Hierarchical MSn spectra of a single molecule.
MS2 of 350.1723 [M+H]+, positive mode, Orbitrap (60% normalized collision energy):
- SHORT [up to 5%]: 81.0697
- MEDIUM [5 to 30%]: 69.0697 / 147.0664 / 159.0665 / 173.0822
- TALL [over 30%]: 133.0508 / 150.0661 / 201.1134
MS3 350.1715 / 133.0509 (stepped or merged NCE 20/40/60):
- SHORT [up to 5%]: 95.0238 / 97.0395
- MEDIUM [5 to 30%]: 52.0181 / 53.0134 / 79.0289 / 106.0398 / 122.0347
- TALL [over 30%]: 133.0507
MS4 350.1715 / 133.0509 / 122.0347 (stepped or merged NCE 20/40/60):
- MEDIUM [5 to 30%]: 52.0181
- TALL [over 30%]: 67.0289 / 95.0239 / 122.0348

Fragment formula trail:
C18H20N7O+, minus C12H15N3O gives C6H5N4+
What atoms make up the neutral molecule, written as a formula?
C18H19N7O
Tentative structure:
C1CC(COc2ccc3nc(C)cn3n2)CCN1c1nccc(C#N)n1
